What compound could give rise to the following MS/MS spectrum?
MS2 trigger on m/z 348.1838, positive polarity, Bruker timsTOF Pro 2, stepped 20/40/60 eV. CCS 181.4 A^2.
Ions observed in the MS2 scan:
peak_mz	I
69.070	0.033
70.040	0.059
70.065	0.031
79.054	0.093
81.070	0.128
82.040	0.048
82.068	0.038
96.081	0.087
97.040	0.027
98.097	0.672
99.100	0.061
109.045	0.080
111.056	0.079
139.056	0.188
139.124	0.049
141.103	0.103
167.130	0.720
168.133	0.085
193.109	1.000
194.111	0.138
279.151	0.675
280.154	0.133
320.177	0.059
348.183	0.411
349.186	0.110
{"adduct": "[M+H]+", "neutral_mass": "347.1758", "precursor_ion": "C17H23FN5O2+", "fragments": "279.151 C15H20FN2O2+; 141.103 C7H13N2O+; 139.056 C8H8FO+; 98.097 C6H12N+; 81.070 C6H9+", "diagnostic_ions": "109.045 = fluorobenzyl", "formula": "C17H22FN5O2", "rdbe": "9", "groups": "methoxy, urea, benzene ring, piperidine, aryl fluoride", "smiles": "c1c(F)cc(OC)cc1CNC(=O)N1CCCC(Cn2ccnn2)C1"}
